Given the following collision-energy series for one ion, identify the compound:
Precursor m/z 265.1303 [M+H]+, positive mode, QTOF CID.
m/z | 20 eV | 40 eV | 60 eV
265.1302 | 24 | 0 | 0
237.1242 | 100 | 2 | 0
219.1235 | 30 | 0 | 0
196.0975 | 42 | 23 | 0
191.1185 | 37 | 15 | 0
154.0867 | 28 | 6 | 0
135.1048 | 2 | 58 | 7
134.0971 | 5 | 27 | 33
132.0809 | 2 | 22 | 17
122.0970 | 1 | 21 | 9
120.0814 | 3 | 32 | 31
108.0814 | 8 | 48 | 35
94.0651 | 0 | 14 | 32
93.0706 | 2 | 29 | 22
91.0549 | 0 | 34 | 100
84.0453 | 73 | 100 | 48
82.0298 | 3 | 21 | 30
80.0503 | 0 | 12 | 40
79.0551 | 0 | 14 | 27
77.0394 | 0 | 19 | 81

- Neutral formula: C12H16N4O3
- SMILES: Cn1cc(C(=O)N2CCC3(C(=O)O)CCCC23)nn1
